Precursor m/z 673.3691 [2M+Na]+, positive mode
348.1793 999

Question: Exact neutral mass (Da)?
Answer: 325.1903
Question: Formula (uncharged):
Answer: C18H23N5O
Question: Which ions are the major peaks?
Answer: 348.1793 C18H23N5NaO+
Question: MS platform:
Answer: Bruker timsTOF Pro 2
Question: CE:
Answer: 20 eV
Question: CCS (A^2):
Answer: 264.2
